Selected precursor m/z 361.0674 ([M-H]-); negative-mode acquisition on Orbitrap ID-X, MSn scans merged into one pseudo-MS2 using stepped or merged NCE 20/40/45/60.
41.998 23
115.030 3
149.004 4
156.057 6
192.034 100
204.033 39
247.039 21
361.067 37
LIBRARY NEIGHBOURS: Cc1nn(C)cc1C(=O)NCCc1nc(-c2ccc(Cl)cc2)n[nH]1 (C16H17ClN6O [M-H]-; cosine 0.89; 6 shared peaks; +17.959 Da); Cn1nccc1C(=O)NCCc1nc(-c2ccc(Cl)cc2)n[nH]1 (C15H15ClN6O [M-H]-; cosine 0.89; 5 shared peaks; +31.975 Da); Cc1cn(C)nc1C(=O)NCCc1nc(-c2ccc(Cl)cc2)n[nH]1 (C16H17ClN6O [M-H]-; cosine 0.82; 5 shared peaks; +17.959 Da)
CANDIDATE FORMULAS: C17H13ClF2N4O (+0.2 ppm), C17H15FN2O4S (+2.8 ppm), C17H18N2O3S2 (-3.3 ppm), C17H15F5OS (-4.7 ppm); 70 CHNOPSFCl formulas within 5 ppm
FORMULA: C17H13ClF2N4O
DIAGNOSTIC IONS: 41.998 = cyanate
SMILES: O=C(NCCc1nc(-c2ccc(Cl)cc2)n[nH]1)c1cc(F)cc(F)c1
